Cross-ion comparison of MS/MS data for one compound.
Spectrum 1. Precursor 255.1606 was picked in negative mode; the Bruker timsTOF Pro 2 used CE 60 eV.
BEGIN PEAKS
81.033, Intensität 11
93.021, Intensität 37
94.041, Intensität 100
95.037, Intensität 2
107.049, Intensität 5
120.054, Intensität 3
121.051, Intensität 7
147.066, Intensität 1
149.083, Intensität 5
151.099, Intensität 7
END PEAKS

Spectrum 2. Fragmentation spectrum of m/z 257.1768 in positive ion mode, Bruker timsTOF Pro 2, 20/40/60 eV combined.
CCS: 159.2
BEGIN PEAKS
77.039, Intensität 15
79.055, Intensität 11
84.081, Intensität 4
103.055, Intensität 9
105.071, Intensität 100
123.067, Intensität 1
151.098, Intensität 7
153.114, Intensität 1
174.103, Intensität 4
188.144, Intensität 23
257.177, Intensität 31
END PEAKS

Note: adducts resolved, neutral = 256.1679 from 255.1606 as [M-H]-; 256.1695 from 257.1768 as [M+H]+.
1. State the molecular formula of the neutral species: C15H20N4
2. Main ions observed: from the [M-H]- precursor, 151.099 C7H11N4-, 121.051 C5H5N4-, 94.041 C4H4N3-, 93.021 C3HN4-, 81.033 C3H3N3-
3. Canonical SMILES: n1c[nH]nc1C1CCCCN1Cc1ccccc1C
4. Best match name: 1-[(2-methylphenyl)methyl]-2-(1H-1,2,4-triazol-3-yl)piperidine
